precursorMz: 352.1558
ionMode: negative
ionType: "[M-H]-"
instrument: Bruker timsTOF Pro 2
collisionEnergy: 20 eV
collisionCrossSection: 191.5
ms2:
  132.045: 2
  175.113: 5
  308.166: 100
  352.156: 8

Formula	C21H23NO4
Neutral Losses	CO2 (carbon dioxide) to 308.166
Smiles	Cc1ccc(C2(C(=O)Nc3cccc(CC(=O)O)c3)CCOCC2)cc1
